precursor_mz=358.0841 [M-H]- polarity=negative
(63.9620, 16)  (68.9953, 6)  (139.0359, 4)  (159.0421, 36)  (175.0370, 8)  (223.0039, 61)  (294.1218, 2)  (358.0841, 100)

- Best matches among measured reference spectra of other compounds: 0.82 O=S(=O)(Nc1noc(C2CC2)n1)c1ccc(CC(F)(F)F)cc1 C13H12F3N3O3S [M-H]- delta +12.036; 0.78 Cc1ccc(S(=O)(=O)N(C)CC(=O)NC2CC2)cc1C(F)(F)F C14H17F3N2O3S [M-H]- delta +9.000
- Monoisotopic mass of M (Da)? 359.0915
- Identify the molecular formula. C15H16F3N3O2S
- What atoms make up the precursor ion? C15H15F3N3O2S-
- Rings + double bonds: 8
- Deduced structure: O=S(=O)(Nc1cnn2c1CCCC2)c1ccc(CC(F)(F)F)cc1
- Instrument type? Orbitrap ID-X
- CE: NCE 20/45/60 merged
